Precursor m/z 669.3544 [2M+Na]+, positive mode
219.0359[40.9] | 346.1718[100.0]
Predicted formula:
C14H24F3N3O2
Substructures:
amide, urea, piperidine, trifluoromethyl
Identify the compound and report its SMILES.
CC(C)C1CCN(C(=O)NCC(=O)N(C)CC(F)(F)F)CC1
MS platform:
Bruker timsTOF Pro 2
Energy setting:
60 eV
Collision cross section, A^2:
251.8
